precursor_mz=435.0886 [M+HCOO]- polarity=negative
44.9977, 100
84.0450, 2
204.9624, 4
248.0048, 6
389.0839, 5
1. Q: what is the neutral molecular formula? C17H21Cl2FN2O3
2. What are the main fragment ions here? 389.0839 C17H20Cl2FN2O3-, 248.0048 C10H9Cl2FNO-, 204.9624 C8H4Cl2FO-
3. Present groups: alcohol; urea; benzene ring; morpholine; aryl fluoride; aryl chloride
4. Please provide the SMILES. O=C(NC1CCC(O)CC1)N1CCOC(c2cc(F)c(Cl)cc2Cl)C1
5. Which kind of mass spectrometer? Orbitrap ID-X
6. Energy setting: stepped or merged NCE 15/20/60
